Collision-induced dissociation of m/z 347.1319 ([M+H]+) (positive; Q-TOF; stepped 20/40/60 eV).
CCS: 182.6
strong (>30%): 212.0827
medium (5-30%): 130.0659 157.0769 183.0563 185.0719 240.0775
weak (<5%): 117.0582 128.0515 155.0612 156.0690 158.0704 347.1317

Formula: C17H16F2N4O2
Smiles: O=C(CN1Cc2c(cnn2-c2ccccc2)C1=O)N1CC(C(F)F)C1
